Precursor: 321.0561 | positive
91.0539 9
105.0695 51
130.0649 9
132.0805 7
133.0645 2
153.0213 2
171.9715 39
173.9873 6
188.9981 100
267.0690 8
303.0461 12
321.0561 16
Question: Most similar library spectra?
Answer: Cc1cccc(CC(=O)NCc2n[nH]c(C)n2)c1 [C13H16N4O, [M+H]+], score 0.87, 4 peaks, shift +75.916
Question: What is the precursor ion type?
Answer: [M+H]+
Question: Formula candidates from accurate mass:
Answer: C13H17ClO5S (+0.9 ppm), C16H14Cl2N2O (+1.6 ppm), C15H8N6OS (+2.5 ppm), C7H12F3N4O5P (-2.9 ppm), C14H13ClN4OS (-3.2 ppm); 46 CHNOPSFCl formulas within 5 ppm
Question: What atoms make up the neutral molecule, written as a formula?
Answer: C16H14Cl2N2O
Question: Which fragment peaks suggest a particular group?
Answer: 91.0539 = benzyl/tropylium
Question: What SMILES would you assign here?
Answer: O=C(CCc1ccccc1)NN=Cc1cccc(Cl)c1Cl
Question: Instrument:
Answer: Orbitrap ID-X
Question: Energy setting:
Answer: NCE 30%
